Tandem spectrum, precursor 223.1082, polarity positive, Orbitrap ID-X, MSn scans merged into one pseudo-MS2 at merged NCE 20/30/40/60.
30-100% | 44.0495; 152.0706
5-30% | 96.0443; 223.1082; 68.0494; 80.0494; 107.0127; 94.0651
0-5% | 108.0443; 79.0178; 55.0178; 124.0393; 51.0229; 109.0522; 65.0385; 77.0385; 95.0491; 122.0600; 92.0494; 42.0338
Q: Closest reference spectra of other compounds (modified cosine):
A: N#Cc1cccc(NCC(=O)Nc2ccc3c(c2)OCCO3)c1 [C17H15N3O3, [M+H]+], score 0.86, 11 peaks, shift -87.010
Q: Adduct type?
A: [M+H]+
Q: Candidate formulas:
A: C11H14N2O3 (+2.2 ppm), C8H15FN2O4 (-3.0 ppm), C9H16F2N2S (+3.1 ppm)
Q: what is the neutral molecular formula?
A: C11H14N2O3
Q: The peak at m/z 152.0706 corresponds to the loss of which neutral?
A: C3H5NO
Q: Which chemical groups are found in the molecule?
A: amide, secondary amine, benzene ring
Q: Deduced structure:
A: CNCC(=O)Nc1ccc2c(c1)OCCO2
Q: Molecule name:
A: N-(2,3-dihydro-1,4-benzodioxin-6-yl)-2-(methylamino)acetamide
